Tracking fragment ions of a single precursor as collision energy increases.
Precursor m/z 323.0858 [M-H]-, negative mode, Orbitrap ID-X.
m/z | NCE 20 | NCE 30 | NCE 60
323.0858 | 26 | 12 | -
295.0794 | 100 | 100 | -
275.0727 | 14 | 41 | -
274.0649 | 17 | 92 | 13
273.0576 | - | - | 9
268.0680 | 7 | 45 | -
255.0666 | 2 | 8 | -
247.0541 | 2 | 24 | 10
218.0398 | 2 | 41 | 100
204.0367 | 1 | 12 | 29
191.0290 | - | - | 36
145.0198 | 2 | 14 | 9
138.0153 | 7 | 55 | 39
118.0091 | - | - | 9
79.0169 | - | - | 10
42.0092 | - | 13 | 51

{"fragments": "247.0541 C10H5F2N6-", "formula": "C16H10F2N6", "smiles": "n1nc(-c2cn[nH]c2-c2cc(F)cc(F)c2)n(-c2ccccc2)n1"}
